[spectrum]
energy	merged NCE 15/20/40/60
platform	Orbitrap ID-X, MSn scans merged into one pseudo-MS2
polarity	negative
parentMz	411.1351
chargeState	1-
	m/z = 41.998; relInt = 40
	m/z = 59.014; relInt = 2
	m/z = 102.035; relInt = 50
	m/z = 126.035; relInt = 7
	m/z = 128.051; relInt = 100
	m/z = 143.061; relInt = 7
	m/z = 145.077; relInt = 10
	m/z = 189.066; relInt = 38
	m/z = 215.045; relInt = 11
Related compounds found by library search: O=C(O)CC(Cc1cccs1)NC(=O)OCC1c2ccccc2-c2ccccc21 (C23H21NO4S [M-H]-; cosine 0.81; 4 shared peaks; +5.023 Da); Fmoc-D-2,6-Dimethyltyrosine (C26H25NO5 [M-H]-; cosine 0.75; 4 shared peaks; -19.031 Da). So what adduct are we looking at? [M-H]-. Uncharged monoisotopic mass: 412.1423. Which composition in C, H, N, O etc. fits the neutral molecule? C25H20N2O4. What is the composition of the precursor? C25H19N2O4-. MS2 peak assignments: 215.045 C11H7N2O3-, 189.066 C10H9N2O2-, 145.077 C9H9N2-, 143.061 C9H7N2-, 128.051 C9H6N-, 126.035 C9H4N-, 102.035 C7H4N-, 41.998 CNO-. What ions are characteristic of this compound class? 59.014 = acetate or sugar cross-ring ion, 41.998 = cyanate. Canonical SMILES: N#Cc1ccc(C(CC(=O)O)NC(=O)OCC2c3ccccc3-c3ccccc32)cc1.
